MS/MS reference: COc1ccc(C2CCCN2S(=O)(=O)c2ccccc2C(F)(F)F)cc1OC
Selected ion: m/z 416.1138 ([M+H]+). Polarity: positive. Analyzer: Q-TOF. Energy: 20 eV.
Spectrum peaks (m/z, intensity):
Mz 191.1073 Int 100 | Mz 278.0458 Int 8 [C11H11F3NO2S+] | Mz 416.1138 Int 4 [C19H21F3NO4S+]
